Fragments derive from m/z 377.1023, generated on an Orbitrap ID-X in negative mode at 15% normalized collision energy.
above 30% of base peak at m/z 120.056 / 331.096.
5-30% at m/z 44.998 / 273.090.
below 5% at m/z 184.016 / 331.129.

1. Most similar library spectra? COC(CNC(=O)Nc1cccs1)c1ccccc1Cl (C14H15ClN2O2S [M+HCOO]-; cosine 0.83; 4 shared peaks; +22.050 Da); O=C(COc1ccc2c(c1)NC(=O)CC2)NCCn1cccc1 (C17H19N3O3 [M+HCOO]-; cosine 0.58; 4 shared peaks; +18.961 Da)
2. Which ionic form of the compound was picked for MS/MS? [M+HCOO]-
3. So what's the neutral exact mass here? 332.1040
4. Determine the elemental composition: C16H17ClN4O2
5. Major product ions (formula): 331.096 C16H16ClN4O2-; 120.056 C6H6N3-
6. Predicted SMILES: n1c(C)cc2n(CCNC(=O)COc3ccc(Cl)cc3)ccn12
